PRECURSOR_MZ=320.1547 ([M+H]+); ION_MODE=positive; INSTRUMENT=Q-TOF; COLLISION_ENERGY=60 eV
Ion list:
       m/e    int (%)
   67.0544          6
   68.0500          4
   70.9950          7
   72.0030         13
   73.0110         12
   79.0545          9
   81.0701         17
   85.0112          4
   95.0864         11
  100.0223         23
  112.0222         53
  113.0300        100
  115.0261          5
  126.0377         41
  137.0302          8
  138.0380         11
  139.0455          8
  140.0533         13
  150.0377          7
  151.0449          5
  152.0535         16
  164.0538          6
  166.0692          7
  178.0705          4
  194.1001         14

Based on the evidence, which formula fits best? C15H21N5OS
Proposed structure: Cc1csc(C2(NC(=O)Cn3cncn3)CCCCCC2)n1
